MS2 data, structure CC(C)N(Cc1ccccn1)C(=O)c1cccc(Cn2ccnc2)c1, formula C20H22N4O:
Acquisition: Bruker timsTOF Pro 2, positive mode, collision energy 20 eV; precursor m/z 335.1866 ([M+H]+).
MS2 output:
119.0492 33
185.0715 16
225.1019 4
267.1495 63
293.1396 14
335.1870 100
Collision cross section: 261.0
